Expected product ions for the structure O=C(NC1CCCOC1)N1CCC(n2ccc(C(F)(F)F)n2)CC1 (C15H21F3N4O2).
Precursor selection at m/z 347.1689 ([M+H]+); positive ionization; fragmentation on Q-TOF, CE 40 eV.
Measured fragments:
mass:67.0550; int:5 / mass:82.0656; int:3 / mass:84.0812; int:76 / mass:110.0604; int:21 / mass:117.0265; int:11 / mass:137.0326; int:45 / mass:149.0325; int:8 / mass:203.0799; int:18 / mass:211.1441; int:4 / mass:218.0545; int:2 / mass:220.1064; int:43 / mass:225.0957; int:5 / mass:246.0855; int:100 / mass:347.1694; int:27
CCS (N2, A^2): 169.9
